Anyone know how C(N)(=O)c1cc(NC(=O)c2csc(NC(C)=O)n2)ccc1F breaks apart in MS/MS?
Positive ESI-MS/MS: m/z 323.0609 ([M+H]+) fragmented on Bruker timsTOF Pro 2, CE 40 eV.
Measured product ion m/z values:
99.0016 7 C3H3N2S+
110.0409 3 C6H5FN+
126.9967 100
138.0355 2 C7H5FNO+
141.0133 3
169.0072 34
209.0178 4
Ion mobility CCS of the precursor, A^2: 181.8
